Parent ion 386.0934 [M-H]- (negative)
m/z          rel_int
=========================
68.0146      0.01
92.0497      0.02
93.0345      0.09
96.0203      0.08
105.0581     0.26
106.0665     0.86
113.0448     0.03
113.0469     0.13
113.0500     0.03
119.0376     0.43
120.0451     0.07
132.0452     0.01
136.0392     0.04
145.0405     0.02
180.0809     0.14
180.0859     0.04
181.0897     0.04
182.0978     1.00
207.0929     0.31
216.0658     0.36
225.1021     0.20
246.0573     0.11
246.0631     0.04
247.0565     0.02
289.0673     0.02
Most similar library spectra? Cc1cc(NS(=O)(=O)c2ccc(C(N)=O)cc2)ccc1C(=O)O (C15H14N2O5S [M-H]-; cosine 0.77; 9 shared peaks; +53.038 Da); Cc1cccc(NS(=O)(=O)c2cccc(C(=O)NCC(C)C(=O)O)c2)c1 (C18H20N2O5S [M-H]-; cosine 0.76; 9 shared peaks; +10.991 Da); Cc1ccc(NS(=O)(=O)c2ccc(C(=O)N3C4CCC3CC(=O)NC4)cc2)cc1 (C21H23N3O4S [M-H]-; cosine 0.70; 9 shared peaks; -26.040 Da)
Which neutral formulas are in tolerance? C17H17N5O4S (+1.4 ppm), C15H24Cl2FNO5 (-2.3 ppm), C16H19ClF5NO2 (-4.6 ppm), C13H23ClFN3O5S (-6.3 ppm), C11H15FN9O4P (+9.8 ppm); 145 CHNOPSFCl formulas within 10 ppm
Composition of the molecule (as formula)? C17H17N5O4S
What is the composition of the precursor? C17H16N5O4S-
Substructures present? amide; aniline nitrogen; sulfonamide; benzene ring
Which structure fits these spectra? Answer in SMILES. n1[nH]c(=O)[nH]c1CNC(=O)c1ccc(S(=O)(=O)Nc2ccc(C)cc2)cc1
Instrument: Bruker timsTOF Pro 2
CE: 60 eV
Collision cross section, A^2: 193.8
